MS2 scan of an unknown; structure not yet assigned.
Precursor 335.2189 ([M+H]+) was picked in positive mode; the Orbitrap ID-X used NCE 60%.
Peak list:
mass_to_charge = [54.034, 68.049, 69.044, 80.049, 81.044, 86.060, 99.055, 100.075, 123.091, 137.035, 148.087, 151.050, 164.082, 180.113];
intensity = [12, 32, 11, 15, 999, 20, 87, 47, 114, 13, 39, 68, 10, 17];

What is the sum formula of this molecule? C16H26N6O2. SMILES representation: CCn1c(C2CC(OC)CN2Cc2ccnn2C(C)C)n[nH]c1=O.
